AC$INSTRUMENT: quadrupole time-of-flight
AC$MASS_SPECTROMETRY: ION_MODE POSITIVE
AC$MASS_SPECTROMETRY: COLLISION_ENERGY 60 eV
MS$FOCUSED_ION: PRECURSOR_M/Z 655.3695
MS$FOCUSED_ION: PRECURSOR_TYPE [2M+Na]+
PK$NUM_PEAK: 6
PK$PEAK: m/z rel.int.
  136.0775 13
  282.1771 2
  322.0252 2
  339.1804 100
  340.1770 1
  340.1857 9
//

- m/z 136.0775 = C8H10NO+
- Which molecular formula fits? C17H24N4O2
- Which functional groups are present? amide
- Annotation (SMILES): CCc1c(C(=O)NC2CCC(Cc3nnc(C)o3)C2)ccn1C
- Which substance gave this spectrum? 2-ethyl-1-methyl-N-[(1S,3R)-3-[(5-methyl-1,3,4-oxadiazol-2-yl)methyl]cyclopentyl]-1H-pyrrole-3-carboxamide
